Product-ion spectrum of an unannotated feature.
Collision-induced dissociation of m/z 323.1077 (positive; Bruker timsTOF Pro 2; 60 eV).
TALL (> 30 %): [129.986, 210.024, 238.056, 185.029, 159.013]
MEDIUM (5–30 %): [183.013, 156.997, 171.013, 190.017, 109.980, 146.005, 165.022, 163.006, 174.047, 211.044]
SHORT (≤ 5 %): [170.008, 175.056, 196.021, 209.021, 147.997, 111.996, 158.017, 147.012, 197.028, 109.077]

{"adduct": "[M+H]+", "fragments": "211.044 C10H9ClFN2+, 185.029 C8H7ClFN2+, 183.013 C8H5ClFN2+, 171.013 C7H5ClFN2+, 165.022 C8H6ClN2+, 159.013 C6H5ClFN2+, 156.997 C6H3ClFN2+, 129.986 C5H2ClFN+", "formula": "C15H16ClFN4O", "rdbe": "9", "smiles": "Fc1cc(Cl)cnc1N1CCCC(c2noc(C3CC3)n2)C1", "name": "5-chloro-2-[3-(5-cyclopropyl-1,2,4-oxadiazol-3-yl)piperidin-1-yl]-3-fluoropyridine"}
